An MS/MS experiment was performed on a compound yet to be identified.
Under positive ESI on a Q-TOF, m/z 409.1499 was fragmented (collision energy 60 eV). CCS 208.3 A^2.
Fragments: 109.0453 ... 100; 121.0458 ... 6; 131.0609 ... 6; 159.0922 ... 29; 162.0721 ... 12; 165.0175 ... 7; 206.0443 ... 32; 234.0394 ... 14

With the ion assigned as [M+H]+, the free molecule has mass 409.1499 - 1.0073 = 408.1426.
Accurate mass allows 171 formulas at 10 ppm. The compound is C22H21FN4OS (+1.5 ppm, 14 rings plus double bonds).
Going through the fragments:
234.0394 C12H9FNOS+, loss of C10H13N3
206.0443 C11H9FNS+, loss of C11H13N3O
159.0922 C10H11N2+, loss of C12H11FN2OS
131.0609 C8H7N2+, loss of C14H15FN2OS
109.0453 C7H6F+, loss of C15H16N4OS; fluorobenzyl
Substructure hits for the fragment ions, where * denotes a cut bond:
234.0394 *C(=O)c1sc(Cc2ccc(F)cc2)nc1C
206.0443 *c1sc(Cc2ccc(F)cc2)nc1C
159.0922 *CCCc1nc2ccccc2[nH]1
131.0609 *Cc1nc2ccccc2[nH]1
Assigned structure c1cc(Cc2nc(C)c(C(=O)NCCCc3nc4ccccc4[nH]3)s2)ccc1F; molecular formula C22H21FN4OS.
